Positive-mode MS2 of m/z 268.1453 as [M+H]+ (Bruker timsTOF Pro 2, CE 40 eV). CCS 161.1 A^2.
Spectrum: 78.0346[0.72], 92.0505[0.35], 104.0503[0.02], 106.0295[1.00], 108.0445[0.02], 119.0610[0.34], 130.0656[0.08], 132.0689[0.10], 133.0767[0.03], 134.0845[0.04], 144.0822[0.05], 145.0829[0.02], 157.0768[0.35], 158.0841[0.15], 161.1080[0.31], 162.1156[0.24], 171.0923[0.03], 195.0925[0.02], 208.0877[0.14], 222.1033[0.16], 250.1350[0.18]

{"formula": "C16H17N3O", "groups": "amide; aniline nitrogen; benzene ring; pyridine; pyrrolidine", "smiles": "c1cccc(N2CCCC2)c1NC(=O)c1cccnc1", "name": "N-[2-(pyrrolidin-1-yl)phenyl]pyridine-3-carboxamide"}
